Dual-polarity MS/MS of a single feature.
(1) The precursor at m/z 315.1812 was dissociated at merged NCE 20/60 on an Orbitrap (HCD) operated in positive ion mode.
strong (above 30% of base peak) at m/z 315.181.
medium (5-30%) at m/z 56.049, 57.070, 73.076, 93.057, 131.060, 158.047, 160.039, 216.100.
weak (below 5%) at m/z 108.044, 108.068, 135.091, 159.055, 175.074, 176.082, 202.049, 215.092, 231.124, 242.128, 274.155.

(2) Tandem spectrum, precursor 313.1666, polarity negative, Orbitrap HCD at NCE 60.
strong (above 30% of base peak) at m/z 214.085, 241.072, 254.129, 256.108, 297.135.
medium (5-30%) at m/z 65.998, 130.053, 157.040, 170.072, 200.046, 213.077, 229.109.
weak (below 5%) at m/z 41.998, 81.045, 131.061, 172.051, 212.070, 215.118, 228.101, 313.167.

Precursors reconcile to 314.1739 from 315.1812 as [M+H]+; 314.1739 from 313.1666 as [M-H]-.
{"formula": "C17H22N4O2", "fragments": "from the [M-H]- precursor, 297.135 C16H17N4O2-, 256.108 C14H14N3O2-, 254.129 C15H16N3O-, 241.072 C12H9N4O2-, 214.085 C11H10N4O-", "smiles": "COc1cc(Nc2ccc(NC(=O)CC(C)C)cc2)nc(C)n1"}
